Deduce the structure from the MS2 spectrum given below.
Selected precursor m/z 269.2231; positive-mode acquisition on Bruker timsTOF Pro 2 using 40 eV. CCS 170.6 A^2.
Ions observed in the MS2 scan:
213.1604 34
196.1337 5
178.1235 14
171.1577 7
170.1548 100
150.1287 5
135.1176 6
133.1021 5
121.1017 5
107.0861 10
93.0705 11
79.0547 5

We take [M+H]+, so the intact neutral weighs 269.2231 - 1.0073 = 268.2158 Da.
Considering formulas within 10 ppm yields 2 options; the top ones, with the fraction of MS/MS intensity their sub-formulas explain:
C15H28N2O2 +2.8 ppm, 87%
C8H25FN8O +8.5 ppm, 19%
Annotation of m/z 170.1548 as C10H20NO+ requires C15H28N2O2; C8H25FN8O cannot supply it.
Looks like C15H28N2O2 is the answer: fragments fit, +2.8 ppm, RDBE 3.
Proposed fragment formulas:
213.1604 C11H21N2O2+, loss of butene (C4H8)
178.1235 C11H16NO+, loss of C4H13NO
170.1548 C10H20NO+, loss of C5H9NO
135.1176 C10H15+, loss of C5H14N2O2
107.0861 C8H11+, loss of C7H18N2O2
93.0705 C7H9+, loss of C8H20N2O2
79.0547 C6H7+, loss of C9H22N2O2
Bond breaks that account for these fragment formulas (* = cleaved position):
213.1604 *NC(=O)N1CCC2(CCC(O)CC2)CC1
178.1235 *C(=O)N1CCC2(CCC(*)CC2)CC1
170.1548 *N1CCC2(CCC(O)CC2)CC1
So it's CC(C)(C)NC(=O)N1CCC2(CCC(O)CC2)CC1, which fits C15H28N2O2.
